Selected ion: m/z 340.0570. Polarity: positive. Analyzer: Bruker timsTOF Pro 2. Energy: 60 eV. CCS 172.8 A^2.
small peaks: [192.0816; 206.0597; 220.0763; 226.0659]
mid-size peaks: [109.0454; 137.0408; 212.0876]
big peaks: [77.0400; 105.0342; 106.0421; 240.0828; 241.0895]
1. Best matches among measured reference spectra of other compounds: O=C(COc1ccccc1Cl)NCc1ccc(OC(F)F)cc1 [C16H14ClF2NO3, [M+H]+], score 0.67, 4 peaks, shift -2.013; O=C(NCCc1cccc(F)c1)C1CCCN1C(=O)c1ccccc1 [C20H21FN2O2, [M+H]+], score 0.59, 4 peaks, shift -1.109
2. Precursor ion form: [M+H]+
3. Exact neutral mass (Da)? 339.0496
4. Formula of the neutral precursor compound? C16H15ClFNO2S
5. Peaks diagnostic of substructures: 109.0454 = fluorobenzyl
6. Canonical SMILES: Cc1ccc(F)c(C(=O)Nc2cc(CS(C)=O)ccc2Cl)c1
